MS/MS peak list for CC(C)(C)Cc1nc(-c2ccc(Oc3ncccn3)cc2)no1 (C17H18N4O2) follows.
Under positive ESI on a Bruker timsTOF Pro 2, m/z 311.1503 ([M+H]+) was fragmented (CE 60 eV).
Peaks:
+++ over 30%:
198.067	171.057	170.072	155.061
++ 5 to 30%:
214.062	143.061	142.055	130.065	129.054	128.050	116.050	90.035
Ion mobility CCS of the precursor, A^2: 189.3
